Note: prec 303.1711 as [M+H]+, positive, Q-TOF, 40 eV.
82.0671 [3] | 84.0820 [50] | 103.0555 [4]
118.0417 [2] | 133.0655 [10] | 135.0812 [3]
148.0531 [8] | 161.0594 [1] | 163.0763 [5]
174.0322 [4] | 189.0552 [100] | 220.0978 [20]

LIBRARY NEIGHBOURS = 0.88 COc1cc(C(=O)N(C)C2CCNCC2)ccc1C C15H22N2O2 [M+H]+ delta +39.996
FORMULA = C17H22N2O3
RDBE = 8
SMILES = COc1cccc2c(C)c(C(=O)N(C)C3CCNCC3)oc12
